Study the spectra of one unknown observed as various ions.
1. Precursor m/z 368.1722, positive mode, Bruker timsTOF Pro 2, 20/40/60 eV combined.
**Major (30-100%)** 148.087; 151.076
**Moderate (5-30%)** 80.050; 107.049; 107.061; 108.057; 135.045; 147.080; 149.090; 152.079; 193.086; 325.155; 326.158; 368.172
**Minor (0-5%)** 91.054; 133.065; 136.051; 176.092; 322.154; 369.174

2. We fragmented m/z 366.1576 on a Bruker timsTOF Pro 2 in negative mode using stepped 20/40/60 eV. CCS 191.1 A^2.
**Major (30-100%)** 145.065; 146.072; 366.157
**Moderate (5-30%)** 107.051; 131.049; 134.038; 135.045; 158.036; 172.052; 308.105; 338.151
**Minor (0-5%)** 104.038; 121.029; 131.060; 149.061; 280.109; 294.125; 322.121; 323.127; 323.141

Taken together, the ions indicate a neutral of 367.1649 from 368.1722 as [M+H]+; 367.1649 from 366.1576 as [M-H]-.
{"formula": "C19H21N5O3", "fragments": "from the [M-H]- precursor, 149.061 C9H9O2-, 145.065 C10H9O-, 135.045 C8H7O2-, 131.049 C9H7O-, 107.051 C7H7O-", "name": "3-(3,4-dimethoxyphenyl)-N-[3-(5-methyl-1H-1,2,3,4-tetrazol-1-yl)phenyl]propanamide", "smiles": "COc1ccc(CCC(=O)Nc2cccc(-n3nnnc3C)c2)cc1OC"}
